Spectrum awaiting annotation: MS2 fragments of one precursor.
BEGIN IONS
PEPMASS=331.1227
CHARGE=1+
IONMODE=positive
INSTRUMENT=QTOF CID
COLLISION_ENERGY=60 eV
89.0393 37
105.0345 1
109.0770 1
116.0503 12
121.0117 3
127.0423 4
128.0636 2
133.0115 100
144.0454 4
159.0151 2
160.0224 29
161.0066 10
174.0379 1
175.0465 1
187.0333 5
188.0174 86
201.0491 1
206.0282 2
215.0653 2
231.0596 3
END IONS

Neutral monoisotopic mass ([M+H]+): 331.1227 - 1.0073 = 330.1154 Da
67 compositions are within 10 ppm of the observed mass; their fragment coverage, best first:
C16H18N4O2S +1.1 ppm, 100%
C9H15FN10OS +5.8 ppm, 100%
C11H19ClN8S +3.7 ppm, 97%
C10H17F3N4O5 +1.0 ppm, 80%
C13H19FN4O3S -2.3 ppm, 69%
Parsimony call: C16H18N4O2S (+1.1 ppm, RDBE 10) beats C9H15FN10OS, which covers the fragments equally but needs more heteroatom kinds.
Going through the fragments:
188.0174 C10H6NOS+, loss of C6H13N3O
187.0333 C10H7N2S+, loss of C6H12N2O2
160.0224 C9H6NS+, loss of C7H13N3O2
Bond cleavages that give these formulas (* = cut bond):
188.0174 *C(=O)c1ncsc1-c1ccccc1
160.0224 *c1ncsc1-c1ccccc1
The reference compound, NC(=O)N1CCCN(C(=O)c2ncsc2-c2ccccc2)CC1, has the formula C16H18N4O2S.
